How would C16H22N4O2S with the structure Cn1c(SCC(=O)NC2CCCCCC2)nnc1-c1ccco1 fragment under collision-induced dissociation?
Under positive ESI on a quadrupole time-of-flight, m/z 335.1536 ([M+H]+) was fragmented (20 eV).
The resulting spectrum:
<peaks>
  221.0499, int 2.6 C9H9N4OS+
  222.0342, int 100.0 C9H8N3O2S+
  224.0306, int 5.5
  239.0602, int 5.2 C9H11N4O2S+
  335.1542, int 58.9 C16H23N4O2S+
</peaks>
